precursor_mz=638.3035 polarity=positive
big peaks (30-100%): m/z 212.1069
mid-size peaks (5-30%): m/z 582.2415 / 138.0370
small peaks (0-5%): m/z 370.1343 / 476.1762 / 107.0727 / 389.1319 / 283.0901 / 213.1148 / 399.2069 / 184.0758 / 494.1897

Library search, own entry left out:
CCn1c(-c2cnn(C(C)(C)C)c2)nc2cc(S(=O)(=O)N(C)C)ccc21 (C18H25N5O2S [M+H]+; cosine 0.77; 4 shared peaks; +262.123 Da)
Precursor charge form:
[M+H]+
What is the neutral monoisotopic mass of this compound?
637.2974
Formulas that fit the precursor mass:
C30H44F5N3O4S (-1.6 ppm), C38H43N3O4S (-1.9 ppm), C23H44F4N7O7P (-2.2 ppm), C28H47NO15 (+2.6 ppm), C29H52ClN3O6S2 (-3.7 ppm); 267 CHNOPSFCl formulas within 5 ppm
Formula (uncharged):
C38H43N3O4S
Give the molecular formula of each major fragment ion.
582.2415 C34H36N3O4S+; 212.1069 C14H14NO+; 107.0727 C7H9N+
What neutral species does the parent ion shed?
C4H8 (butene) to 582.2415
What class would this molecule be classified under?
Organoheterocyclic compounds > Pyridines and derivatives > Phenylpyridines
Substructures:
carboxylic acid; thioether; benzene ring; pyridine; indole
Identify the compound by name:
Fiboflapon
What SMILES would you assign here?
CCOc1ccc(-c2ccc(Cn3c(CC(C)(C)C(=O)O)c(SC(C)(C)C)c4cc(OCc5ccc(C)cn5)ccc43)cc2)cn1
Instrument:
Orbitrap ID-X
Collision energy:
NCE 30%
